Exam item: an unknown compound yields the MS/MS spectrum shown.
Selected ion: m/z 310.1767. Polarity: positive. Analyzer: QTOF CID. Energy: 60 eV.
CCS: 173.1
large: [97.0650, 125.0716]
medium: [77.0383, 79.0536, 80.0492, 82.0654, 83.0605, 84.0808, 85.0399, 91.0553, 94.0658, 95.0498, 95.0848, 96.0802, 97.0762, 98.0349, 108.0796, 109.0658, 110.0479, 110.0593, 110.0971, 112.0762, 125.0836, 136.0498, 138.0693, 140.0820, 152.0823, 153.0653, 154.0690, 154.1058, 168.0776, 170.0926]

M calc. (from [M+H]+): 310.1767 - 1.0073 = 309.1694 Da
21 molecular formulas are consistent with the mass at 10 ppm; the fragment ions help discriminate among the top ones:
C15H23N3O4 +1.8 ppm, 96%
C9H24N7O3P +5.2 ppm, 89%
C13H20FN7O -6.2 ppm, 96%
Tie-break: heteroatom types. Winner C15H23N3O4 (+1.8 ppm, RDBE 6); runner-up C13H20FN7O needs more element kinds.
Which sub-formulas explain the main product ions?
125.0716 C6H9N2O+, loss of C9H15NO3
112.0762 C6H10NO+, loss of C9H14N2O3
97.0762 C5H9N2+, loss of C10H15NO4
97.0650 C6H9O+, loss of C9H15N3O3
95.0848 C7H11+, loss of C8H13N3O4
Substructure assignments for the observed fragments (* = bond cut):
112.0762 *C(=O)N1CCC(*)CC1
In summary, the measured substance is C1(C(=O)N2CCC(c3n[nH]c(=O)o3)CC2)C(C)OC(C)C1C, of composition C15H23N3O4.
